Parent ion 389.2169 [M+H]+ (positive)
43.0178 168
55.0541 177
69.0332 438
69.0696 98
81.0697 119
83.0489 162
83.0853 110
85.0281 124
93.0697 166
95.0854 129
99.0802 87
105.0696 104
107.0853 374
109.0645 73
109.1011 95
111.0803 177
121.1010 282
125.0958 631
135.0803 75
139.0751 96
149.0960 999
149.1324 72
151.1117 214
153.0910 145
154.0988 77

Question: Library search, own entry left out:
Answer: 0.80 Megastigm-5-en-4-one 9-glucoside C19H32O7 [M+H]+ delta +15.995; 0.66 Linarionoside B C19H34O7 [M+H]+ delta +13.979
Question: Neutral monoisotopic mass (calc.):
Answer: 388.2097
Question: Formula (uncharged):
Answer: C19H32O8
Question: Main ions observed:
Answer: 149.0960 C10H13O+, 125.0958 C8H13O+, 69.0332 C4H5O+
Question: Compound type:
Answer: Fatty Acyls / Fatty acyl glycosides
Question: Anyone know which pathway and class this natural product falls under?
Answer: Terpenoids > Apocarotenoids
Question: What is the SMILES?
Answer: CC1=CC(=O)CC(C)(C)C1(O)CCC(C)OC1OC(CO)C(O)C(O)C1O
Question: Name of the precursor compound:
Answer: icariside B5
Question: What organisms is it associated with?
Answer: Sarcandra glabra, Camellia sinensis
Question: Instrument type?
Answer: Orbitrap ID-X
Question: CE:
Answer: NCE 60%
